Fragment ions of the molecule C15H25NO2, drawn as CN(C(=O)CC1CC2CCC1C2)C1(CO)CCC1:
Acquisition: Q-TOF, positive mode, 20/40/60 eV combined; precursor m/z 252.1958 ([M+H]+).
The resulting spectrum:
67.055 20.0, 95.086 42.5, 98.097 69.5, 109.102 32.0, 116.107 100.0, 137.096 7.9, 168.139 51.6, 252.196 99.9
CCS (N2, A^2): 162.7
